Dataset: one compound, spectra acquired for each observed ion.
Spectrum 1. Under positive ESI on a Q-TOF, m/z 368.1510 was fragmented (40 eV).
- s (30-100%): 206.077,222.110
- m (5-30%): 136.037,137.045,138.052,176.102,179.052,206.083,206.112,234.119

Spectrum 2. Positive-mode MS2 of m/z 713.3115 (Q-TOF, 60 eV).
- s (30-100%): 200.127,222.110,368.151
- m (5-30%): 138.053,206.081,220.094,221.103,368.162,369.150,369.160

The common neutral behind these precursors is 345.1618 from 368.1510 as [M+Na]+, 345.1611 from 713.3115 as [2M+Na]+.
FORMULA	C16H27NO5S
FRAGMENTS	from the [M+Na]+ precursor, 222.110 C10H17NNaO3+, 206.077 C9H13NNaO3+, 138.052 C5H9NNaO2+, 136.037 C5H7NNaO2+
SMILES	CC(C)C(C(=O)N1CCC(C(=O)O)C1)S(=O)(=O)C1CCCCC1
